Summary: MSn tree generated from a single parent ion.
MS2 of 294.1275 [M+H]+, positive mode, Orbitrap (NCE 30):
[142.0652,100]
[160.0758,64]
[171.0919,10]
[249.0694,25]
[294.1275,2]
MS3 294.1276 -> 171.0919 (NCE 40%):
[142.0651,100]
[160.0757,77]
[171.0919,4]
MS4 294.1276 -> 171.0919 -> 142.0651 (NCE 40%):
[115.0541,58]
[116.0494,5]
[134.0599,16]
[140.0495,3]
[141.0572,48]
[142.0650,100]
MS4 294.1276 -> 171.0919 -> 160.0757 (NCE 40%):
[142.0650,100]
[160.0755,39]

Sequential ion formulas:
C14H20N3O2S+ -(C3H9NO2S)-> C11H11N2+ -(CH3N)-> C10H8N+
{"formula": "C14H19N3O2S", "smiles": "CN(C)S(=O)(=O)CCNCc1cccc2cccnc12", "name": "N,N-dimethyl-2-{[(quinolin-8-yl)methyl]amino}ethane-1-sulfonamide"}
